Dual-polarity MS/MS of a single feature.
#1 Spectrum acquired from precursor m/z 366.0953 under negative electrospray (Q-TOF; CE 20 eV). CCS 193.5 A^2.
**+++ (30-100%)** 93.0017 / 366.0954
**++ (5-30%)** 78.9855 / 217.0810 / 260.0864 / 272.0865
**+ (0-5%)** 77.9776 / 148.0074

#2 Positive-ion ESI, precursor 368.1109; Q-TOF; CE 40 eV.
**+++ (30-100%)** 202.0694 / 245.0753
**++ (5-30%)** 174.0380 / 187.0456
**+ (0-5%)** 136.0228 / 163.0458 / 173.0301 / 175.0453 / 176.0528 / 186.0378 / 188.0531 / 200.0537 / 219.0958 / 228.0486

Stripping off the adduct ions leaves 367.1026 from 366.0953 as [M-H]-; 367.1036 from 368.1109 as [M+H]+.
FORMULA	C16H21N3O3S2
FRAGMENTS	from the [M+H]+ precursor, 245.0753 C13H13N2OS+; 202.0694 C12H12NS+; 200.0537 C12H10NS+; 175.0453 C10H9NS+; 174.0380 C10H8NS+
SMILES	N1(C(=O)NCCS(C)(=O)=O)CCC(c2nc3ccccc3s2)CC1
